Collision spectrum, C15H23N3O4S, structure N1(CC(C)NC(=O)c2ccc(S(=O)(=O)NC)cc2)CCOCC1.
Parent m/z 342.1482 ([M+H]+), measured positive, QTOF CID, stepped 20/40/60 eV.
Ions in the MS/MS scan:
77.0384,4 [C6H5+] 79.0542,5 [C6H7+] 93.0333,5 [C6H5O+] 106.0651,9 121.0287,13 128.1073,8 [C7H14NO+] 134.0604,50 161.0839,7 [C10H11NO+] 198.0225,57 [C8H8NO3S+] 255.0803,100 [C11H15N2O3S+] 257.0787,7 342.1487,69 [C15H24N3O4S+]
